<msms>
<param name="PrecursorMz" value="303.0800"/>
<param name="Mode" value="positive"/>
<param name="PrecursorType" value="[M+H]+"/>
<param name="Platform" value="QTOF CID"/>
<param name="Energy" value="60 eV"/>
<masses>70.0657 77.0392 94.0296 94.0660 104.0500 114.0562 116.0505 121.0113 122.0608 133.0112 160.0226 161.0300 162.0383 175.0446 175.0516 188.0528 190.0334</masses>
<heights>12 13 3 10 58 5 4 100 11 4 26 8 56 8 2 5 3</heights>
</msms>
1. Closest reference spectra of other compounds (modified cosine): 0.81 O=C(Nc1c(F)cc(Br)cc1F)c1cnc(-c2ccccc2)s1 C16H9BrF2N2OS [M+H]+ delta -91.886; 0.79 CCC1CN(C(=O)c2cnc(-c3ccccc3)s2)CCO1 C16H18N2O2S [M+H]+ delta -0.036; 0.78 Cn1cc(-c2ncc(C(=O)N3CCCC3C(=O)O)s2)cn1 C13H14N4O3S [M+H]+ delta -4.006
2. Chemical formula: C15H14N2O3S
3. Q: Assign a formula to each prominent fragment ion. 162.0383 C9H8NS+; 161.0300 C9H7NS+; 160.0226 C9H6NS+; 77.0392 C6H5+; 70.0657 C4H8N+
4. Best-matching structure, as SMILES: O=C(O)C1CCCN1C(=O)c1cnc(-c2ccccc2)s1
5. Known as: (2R)-1-(2-phenyl-1,3-thiazole-5-carbonyl)pyrrolidine-2-carboxylic acid
